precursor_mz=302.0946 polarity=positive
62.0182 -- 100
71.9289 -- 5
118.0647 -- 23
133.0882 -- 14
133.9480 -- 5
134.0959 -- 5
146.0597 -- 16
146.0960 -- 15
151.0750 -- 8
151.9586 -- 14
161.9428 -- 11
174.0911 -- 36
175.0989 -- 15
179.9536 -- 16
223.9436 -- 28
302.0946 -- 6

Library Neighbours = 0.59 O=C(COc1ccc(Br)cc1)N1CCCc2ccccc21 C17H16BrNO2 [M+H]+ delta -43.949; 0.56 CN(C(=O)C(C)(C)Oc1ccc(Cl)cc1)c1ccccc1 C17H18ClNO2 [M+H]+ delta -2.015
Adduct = [M+H]+
Formula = C15H15N3O2S
Instrument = Orbitrap ID-X
Collision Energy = NCE 30
